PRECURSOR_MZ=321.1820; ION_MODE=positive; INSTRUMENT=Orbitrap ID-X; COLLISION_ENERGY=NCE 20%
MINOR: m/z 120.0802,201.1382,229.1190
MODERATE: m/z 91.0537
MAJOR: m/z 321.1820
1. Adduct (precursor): [M+H]+
2. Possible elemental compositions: C18H20N6 (-0.7 ppm), C10H24N8O2S (+1.3 ppm), C17H24N2O4 (+3.5 ppm); 12 CHNOPSFCl formulas within 5 ppm
3. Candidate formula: C18H20N6
4. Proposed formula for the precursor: C18H21N6+
5. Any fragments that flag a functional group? 91.0537 = benzyl/tropylium
6. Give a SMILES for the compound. c1ccc(CN2CC3CN(c4ncnc5[nH]ncc45)CC3C2)cc1
7. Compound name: 2-benzyl-5-{1H-pyrazolo[3,4-d]pyrimidin-4-yl}-octahydropyrrolo[3,4-c]pyrrole
